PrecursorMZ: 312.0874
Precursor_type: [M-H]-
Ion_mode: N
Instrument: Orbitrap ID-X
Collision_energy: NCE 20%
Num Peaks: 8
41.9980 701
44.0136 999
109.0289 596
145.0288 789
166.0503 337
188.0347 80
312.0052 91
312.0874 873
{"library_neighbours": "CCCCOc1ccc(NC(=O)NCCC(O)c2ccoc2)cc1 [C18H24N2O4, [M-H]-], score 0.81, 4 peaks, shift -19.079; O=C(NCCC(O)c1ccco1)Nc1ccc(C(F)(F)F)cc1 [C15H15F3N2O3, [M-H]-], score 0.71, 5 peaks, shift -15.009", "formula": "C17H15NO5", "fragments": "188.0347 C10H6NO3-; 166.0503 C8H8NO3-; 145.0288 C9H5O2-; 109.0289 C6H5O2-; 44.0136 CH2NO-; 41.9980 CNO-", "rdbe": "11", "smiles": "O=C(NCCC(O)c1ccco1)c1cc(=O)c2ccccc2o1"}
